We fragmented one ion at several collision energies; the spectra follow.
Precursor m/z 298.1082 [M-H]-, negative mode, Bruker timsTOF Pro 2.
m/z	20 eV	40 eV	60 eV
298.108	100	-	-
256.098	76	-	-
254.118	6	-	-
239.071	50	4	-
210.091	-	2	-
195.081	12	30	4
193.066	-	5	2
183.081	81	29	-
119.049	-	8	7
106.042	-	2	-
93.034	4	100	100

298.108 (C17H16NO4-) is most intense at low collision energy but is overtaken by 93.034 (C6H5O-) at high collision energy.
Fragments: 256.098 C15H14NO3-, 239.071 C15H11O3-, 195.081 C14H11O-, 183.081 C13H11O-, 93.034 C6H5O-
Formula: C17H17NO4
Name: (2S)-2-acetamido-3-(3-phenoxyphenyl)propanoic acid
Smiles: CC(=O)NC(Cc1cccc(Oc2ccccc2)c1)C(=O)O
